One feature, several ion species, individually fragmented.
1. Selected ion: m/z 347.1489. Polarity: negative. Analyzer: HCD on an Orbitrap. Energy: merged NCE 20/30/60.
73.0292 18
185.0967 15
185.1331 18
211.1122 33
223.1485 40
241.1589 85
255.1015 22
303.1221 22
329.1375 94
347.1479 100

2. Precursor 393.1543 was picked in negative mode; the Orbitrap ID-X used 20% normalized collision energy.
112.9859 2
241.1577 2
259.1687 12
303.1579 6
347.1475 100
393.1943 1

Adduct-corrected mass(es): 348.1562 from 347.1489 as [M-H]-; 348.1561 from 393.1543 as [M+HCOO]-.
FORMULA: C19H24O6
FRAGMENTS: from the [M-H]- precursor, 329.1375 C19H21O5-; 255.1015 C16H15O3-; 241.1589 C17H21O-; 223.1485 C17H19-; 211.1122 C15H15O-
NAME: Gibberellin A54
SMILES: C=C1CC23CC1CCC2C12OC(=O)C(C)(C(O)CC1O)C2C3C(=O)O
